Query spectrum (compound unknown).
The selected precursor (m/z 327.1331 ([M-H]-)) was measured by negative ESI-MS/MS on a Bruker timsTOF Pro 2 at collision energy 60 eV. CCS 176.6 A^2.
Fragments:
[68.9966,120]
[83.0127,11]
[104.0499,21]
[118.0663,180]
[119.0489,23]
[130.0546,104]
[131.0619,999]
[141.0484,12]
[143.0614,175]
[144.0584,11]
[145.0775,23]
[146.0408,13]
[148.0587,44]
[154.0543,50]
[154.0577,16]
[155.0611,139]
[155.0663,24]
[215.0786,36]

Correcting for [M-H]-, the parent compound comes out at 327.1331 + 1.0073 = 328.1404 Da.
Of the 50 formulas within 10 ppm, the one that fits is C16H19F3N2O2 (+1.6 ppm, RDBE 7).
Assigned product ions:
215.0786 C10H10F3N2-, loss of C6H8O2
155.0611 C10H7N2-, loss of C6H11F3O2
143.0614 C9H7N2-, loss of C7H11F3O2
131.0619 C8H7N2-, loss of C8H11F3O2
118.0663 C8H8N-, loss of C8H10F3NO2
68.9966 CF3-, loss of C15H18N2O2
Possible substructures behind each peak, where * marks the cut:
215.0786 *Nc1cccc2c1CN(CC(F)(F)F)C2
143.0614 *CN1Cc2cccc(N*)c2C1
131.0619 *Nc1cccc2c1CN(*)C2
118.0663 *c1cccc2c1CN(*)C2
The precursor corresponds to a C16H19F3N2O2 species with structure O=C(Nc1cccc2c1CN(CC(F)(F)F)C2)C1(O)CCCC1.
